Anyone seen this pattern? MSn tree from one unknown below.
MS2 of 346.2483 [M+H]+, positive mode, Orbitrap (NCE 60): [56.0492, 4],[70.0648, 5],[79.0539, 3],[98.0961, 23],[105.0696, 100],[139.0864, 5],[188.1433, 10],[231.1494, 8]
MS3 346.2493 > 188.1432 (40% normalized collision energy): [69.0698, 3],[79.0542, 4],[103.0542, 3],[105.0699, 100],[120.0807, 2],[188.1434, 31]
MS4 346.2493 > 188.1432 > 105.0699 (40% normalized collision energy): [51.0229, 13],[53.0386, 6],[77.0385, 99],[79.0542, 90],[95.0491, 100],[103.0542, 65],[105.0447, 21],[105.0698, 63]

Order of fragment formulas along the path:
C20H32N3O2+ -(C7H14N2O2)-> C13H18N+ -(C5H9N)-> C8H9+
Anyone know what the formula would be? C20H31N3O2. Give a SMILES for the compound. CC1(O)CCCN(C(=O)NC2CCN(CCc3ccccc3)CC2)C1.
